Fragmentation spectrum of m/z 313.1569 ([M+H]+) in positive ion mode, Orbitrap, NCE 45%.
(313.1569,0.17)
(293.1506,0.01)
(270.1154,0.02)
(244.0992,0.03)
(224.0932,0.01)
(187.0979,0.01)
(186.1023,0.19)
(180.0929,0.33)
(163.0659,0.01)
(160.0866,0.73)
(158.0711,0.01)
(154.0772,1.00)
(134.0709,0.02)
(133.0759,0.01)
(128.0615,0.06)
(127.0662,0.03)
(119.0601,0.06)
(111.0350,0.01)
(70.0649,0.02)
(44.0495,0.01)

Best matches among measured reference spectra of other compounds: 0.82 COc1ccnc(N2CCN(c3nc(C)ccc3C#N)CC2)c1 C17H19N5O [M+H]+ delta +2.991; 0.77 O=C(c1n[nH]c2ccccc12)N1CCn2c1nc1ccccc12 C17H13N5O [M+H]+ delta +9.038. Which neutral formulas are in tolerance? C16H17FN6 (-0.8 ppm), C10H25ClN6OS (-0.9 ppm), C16H25O4P (+1.9 ppm); 19 CHNOPSFCl formulas within 5 ppm. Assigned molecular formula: C16H17FN6. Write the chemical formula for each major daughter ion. 186.1023 C11H12N3+; 180.0929 C9H11FN3+; 160.0866 C9H10N3+; 154.0772 C7H9FN3+; 128.0615 C5H7FN3+; 119.0601 C7H7N2+. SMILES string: Cc1ncnc(N2CCN(c3nc4ccccc4[nH]3)CC2)c1F.
